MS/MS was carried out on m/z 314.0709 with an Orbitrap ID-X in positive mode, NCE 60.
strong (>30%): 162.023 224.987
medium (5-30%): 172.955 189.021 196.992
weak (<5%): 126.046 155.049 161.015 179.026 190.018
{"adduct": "[M+H]+", "formula": "C15H17Cl2NO2", "groups": "alcohol; secondary amine; benzene ring; furan; aryl chloride", "smiles": "c1(Cl)ccc(-c2ccc(CNC(C)(C)CO)o2)c(Cl)c1"}
